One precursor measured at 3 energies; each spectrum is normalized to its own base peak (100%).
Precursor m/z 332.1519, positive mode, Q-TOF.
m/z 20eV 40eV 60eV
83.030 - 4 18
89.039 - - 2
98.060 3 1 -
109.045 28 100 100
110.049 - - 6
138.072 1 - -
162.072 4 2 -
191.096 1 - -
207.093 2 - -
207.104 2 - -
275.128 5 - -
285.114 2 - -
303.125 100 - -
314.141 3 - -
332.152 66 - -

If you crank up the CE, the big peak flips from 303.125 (C15H16FN4O2+) to 109.045 (C7H6F+).
ADDUCT: [M+H]+
FRAGMENTS: 303.125 C15H16FN4O2+, 109.045 C7H6F+
FORMULA: C16H18FN5O2
SMILES: Cc1c(NC(=O)C2(C)CNC(=O)C2)nnn1Cc1ccccc1F
